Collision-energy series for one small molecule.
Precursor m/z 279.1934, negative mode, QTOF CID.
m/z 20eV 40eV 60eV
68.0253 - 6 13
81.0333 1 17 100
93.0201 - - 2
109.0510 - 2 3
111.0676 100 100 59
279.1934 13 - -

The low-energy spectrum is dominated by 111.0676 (C4H7N4-), the high-energy spectrum by 81.0333 (C5H5O-).
State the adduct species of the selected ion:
[M-H]-
Product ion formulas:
111.0676 C4H7N4-, 81.0333 C5H5O-, 68.0253 C2H2N3-
Empirical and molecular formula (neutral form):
C13H24N6O
Can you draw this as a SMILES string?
CCN1CCCCC1CNC(=O)N(C)Cc1nnc[nH]1
